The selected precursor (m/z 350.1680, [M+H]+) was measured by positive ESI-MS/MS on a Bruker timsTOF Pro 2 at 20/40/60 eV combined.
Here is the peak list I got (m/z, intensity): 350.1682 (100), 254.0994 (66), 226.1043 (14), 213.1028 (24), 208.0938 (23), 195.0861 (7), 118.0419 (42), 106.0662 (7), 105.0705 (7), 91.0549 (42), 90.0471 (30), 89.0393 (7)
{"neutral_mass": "349.1602", "formula": "C18H21F2N3O2", "fragments": "254.0994 C13H14F2NO2+, 213.1028 C13H13N2O+, 91.0549 C4H8FO+", "smiles": "Cc1cc(C)n(Cc2ccc(C(=O)N3CC(F)(F)CC3CO)cc2)n1", "name": "(1-{4-[(3,5-dimethyl-1H-pyrazol-1-yl)methyl]benzoyl}-4,4-difluoropyrrolidin-2-yl)methanol"}
